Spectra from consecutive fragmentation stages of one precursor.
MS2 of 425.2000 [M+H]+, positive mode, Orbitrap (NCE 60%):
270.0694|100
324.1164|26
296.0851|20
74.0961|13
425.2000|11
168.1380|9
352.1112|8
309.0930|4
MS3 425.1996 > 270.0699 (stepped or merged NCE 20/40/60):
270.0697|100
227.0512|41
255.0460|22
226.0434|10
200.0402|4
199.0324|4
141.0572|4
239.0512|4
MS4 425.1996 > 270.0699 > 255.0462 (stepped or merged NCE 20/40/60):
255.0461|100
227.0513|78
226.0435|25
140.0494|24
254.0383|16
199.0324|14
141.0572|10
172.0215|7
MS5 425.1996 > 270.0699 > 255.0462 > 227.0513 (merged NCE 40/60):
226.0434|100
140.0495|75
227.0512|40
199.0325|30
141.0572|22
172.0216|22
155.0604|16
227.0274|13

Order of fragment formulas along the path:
C23H29N4O2S+ -(C9H17NO)-> C14H12N3OS+ -(CH3)-> C13H9N3OS+ -(CO)-> C12H9N3S+
Q: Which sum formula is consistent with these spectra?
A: C23H28N4O2S
Q: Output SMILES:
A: c1(-c2cccc(OC)c2)ccc2nc(N3CCC(C(=O)N(CC)CC)CC3)sc2n1
Q: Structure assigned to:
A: N,N-DIETHYL-1-[5-(3-METHOXYPHENYL)-[1,3]THIAZOLO[5,4-B]PYRIDIN-2-YL]PIPERIDINE-4-CARBOXAMIDE
